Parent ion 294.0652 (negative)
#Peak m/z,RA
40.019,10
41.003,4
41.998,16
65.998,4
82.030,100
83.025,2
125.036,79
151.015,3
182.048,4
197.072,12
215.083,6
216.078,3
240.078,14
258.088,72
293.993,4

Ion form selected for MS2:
[M+Cl]-
Neutral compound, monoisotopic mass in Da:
259.0957
Which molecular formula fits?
C13H13N3O3
Fragmentation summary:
258.088 C13H12N3O3-, 240.078 C13H10N3O2-, 215.083 C12H11N2O2-, 197.072 C12H9N2O-, 125.036 C5H5N2O2-, 41.998 CNO-, 41.003 C2HO-
Peaks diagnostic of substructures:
41.998 = cyanate
Detected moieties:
ketone, benzene ring, pyrimidine
Annotation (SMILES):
CC(=O)c1c(N)n(Cc2ccccc2)c(=O)[nH]c1=O
Instrument:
Orbitrap ID-X, MSn scans merged into one pseudo-MS2
Which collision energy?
stepped or merged NCE 15/20/40/60
